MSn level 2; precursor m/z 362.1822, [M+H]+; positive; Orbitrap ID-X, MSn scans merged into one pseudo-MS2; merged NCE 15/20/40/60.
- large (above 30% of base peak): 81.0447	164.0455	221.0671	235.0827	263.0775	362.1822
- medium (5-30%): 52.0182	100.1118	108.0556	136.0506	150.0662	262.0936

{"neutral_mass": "361.1750", "formula": "C17H23N5O4", "fragments": "263.0775 C11H11N4O4+, 235.0827 C10H11N4O3+, 221.0671 C9H9N4O3+", "smiles": "c1(=O)n(C)c(=O)c2nc(CCC(=O)NC3CCCCC3)c(=O)[nH]c2n1C"}
